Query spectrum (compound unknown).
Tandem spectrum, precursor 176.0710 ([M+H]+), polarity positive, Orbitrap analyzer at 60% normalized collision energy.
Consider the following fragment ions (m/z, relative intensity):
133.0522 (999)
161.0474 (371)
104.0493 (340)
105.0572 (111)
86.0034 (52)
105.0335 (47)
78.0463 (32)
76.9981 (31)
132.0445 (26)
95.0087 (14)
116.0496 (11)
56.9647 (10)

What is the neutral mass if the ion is [M+H]+? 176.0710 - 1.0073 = 175.0637 Da.
The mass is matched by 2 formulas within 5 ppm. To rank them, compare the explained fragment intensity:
C10H9NO2 +2.3 ppm, 95%
C7H10FNO3 -4.3 ppm, 4%
The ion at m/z 133.0522 discriminates the candidates: C10H9NO2 gives C8H7NO+, while C7H10FNO3 offers no subformula.
Assigned: C10H9NO2; ppm error +2.3; rings + double bonds 7.
Identify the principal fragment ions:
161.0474 C9H7NO2+, loss of a methyl radical (CH3)
133.0522 C8H7NO+, loss of C2H3O
Substructure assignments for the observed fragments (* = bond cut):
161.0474 *Oc1c[nH]c(=O)c2ccccc12
What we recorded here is 4-methoxy-2h-isoquinolin-1-one, with formula C10H9NO2 and SMILES COc1c[nH]c(=O)c2ccccc12.
